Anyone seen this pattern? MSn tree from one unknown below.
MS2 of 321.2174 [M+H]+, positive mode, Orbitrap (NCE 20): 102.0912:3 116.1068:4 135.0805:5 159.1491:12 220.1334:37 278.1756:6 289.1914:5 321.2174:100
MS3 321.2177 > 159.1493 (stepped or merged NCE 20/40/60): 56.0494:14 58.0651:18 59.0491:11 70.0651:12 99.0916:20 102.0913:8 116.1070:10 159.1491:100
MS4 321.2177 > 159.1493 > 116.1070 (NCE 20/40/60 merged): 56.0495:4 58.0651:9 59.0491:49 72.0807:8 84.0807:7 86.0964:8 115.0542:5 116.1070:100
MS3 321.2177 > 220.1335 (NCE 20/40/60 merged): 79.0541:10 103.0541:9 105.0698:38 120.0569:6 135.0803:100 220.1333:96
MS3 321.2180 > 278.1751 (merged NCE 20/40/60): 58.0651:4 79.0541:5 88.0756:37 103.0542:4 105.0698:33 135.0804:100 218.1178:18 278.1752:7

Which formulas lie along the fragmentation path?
C18H29N2O3+ -(C10H10O2)-> C8H19N2O+ -(C2H5N)-> C6H14NO+
C18H29N2O3+ -(C5H11NO)-> C13H18NO2+
C18H29N2O3+ -(C2H5N)-> C16H24NO3+
FORMULA: C18H28N2O3
SMILES: COCCN1CCCN(C(=O)C(C)c2cccc(OC)c2)CC1
